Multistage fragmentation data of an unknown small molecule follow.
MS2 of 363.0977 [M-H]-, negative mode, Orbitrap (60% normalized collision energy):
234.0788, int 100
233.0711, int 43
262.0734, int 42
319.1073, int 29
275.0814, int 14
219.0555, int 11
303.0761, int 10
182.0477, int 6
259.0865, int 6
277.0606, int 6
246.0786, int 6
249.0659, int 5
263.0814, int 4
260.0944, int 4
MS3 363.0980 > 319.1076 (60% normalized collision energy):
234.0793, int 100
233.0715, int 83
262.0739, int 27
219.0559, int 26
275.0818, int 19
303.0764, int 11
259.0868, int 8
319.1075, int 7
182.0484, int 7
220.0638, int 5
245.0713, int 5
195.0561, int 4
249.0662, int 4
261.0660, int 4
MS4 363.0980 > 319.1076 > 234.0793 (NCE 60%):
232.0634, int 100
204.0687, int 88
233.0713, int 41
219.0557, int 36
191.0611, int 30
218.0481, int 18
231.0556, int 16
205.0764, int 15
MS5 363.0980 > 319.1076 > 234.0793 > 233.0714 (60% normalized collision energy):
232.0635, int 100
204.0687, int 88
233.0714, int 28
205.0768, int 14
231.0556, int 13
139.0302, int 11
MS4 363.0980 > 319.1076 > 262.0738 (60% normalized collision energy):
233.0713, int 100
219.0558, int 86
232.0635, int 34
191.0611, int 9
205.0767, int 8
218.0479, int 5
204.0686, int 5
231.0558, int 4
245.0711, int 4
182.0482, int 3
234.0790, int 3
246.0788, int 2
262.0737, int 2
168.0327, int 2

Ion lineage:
C20H15N2O5- -(CO2)-> C19H15N2O3- -(C4H5O2)-> C15H10N2O- -(H)-> C15H9N2O-
C20H15N2O5- -(CO2)-> C19H15N2O3- -(C3H5O)-> C16H10N2O2-
1. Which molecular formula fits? C20H16N2O5
2. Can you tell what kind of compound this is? Camptothecins
3. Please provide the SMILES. CCC1(O)C(=O)OCc2c1cc1n(c2=O)Cc2cc3c(O)cccc3nc2-1
4. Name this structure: 10-Hydroxycamptothecin
